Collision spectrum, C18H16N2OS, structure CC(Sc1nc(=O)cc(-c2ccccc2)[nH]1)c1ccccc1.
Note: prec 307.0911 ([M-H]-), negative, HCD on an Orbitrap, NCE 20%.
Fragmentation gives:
57.9753 [7];
171.0561 [7] <C10H7N2O->;
202.0213 [2] <C10H6N2OS->;
203.0282 [83] <C10H7N2OS->;
292.0677 [4] <C17H12N2OS->;
307.0911 [100] <C18H15N2OS->
